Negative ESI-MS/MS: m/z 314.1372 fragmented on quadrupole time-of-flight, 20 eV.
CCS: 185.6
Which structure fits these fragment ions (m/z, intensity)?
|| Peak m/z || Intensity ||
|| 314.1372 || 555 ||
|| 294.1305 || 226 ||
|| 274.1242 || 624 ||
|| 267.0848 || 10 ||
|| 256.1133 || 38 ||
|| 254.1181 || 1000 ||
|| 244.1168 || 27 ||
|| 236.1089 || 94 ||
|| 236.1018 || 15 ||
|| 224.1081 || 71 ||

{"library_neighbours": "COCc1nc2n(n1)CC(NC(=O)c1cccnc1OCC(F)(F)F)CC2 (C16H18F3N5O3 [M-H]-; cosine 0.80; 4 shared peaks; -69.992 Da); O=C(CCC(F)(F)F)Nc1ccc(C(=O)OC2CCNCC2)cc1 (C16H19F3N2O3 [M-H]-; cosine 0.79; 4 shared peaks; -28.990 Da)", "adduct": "[M-H]-", "candidate_formulas": "C16H20F3NO2 (-0.4 ppm), C14H25N3OS2 (+1.8 ppm), C8H23Cl2N9 (-2.8 ppm), C11H23F2N3O3S (+5.3 ppm); 34 CHNOPSFCl formulas within 10 ppm", "formula": "C16H20F3NO2", "smiles": "C1CCC(C(F)(F)F)C(C(=O)Nc2ccc(CCO)cc2)C1", "name": "N-[4-(2-hydroxyethyl)phenyl]-2-(trifluoromethyl)cyclohexane-1-carboxamide"}
